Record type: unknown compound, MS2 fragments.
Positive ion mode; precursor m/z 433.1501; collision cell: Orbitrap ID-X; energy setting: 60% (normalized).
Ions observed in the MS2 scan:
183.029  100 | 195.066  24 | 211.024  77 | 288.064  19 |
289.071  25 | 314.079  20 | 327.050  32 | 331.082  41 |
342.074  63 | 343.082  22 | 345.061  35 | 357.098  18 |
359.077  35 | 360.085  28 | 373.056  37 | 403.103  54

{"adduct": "[M+H]+", "neutral_mass": "432.1420", "precursor_ion": "C22H25O9+", "fragments": "403.103 C20H19O9+; 357.098 C19H17O7+", "formula": "C22H24O9", "rdbe": "11", "class": "Flavonoids / O-methylated flavonoids", "np_class": "Shikimates and Phenylpropanoids > Flavonoids > Flavonols", "groups": "methoxy; benzene ring", "smiles": "COc1cc(-c2oc3c(OC)c(OC)cc(OC)c3c(=O)c2OC)cc(OC)c1OC", "name": "Hibiscetin heptamethyl ether", "main_family": "Rutaceae"}
